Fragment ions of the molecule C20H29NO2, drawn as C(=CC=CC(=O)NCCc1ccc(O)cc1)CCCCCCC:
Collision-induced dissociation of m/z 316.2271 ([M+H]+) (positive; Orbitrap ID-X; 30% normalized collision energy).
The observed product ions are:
{"ions": [[55.054, 0.12], [79.054, 0.14], [81.033, 0.33], [95.049, 0.30], [95.085, 0.14], [97.101, 0.25], [121.065, 1.00], [179.143, 0.34]]}
